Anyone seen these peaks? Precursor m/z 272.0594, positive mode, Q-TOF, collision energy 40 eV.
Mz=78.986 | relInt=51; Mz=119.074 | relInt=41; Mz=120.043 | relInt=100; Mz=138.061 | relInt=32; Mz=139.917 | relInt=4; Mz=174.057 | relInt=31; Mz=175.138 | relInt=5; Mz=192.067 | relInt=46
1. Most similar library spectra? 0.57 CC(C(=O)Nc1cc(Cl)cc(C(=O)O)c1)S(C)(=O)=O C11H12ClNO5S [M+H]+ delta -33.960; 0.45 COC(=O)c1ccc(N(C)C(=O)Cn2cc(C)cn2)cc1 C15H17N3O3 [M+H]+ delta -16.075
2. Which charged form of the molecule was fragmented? [M+H]+
3. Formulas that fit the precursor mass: C11H11ClFN3O2 (-1.0 ppm), C11H13NO5S (+2.5 ppm), C9H15F2NO2S2 (+3.3 ppm), C12H6FN5O2 (+5.8 ppm), C10H14N3O2PS (-8.5 ppm); 31 CHNOPSFCl formulas within 10 ppm
4. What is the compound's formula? C11H13NO5S
5. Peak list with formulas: 192.067 C10H10NO3+; 120.043 C7H6NO+; 119.074 C8H9N+; 78.986 CH3O2S+
6. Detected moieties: carboxylic acid; amide; sulfone; benzene ring
7. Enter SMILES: CC(C(=O)Nc1cccc(C(=O)O)c1)S(C)(=O)=O
8. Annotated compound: 3-(2-methanesulfonylpropanamido)benzoic acid
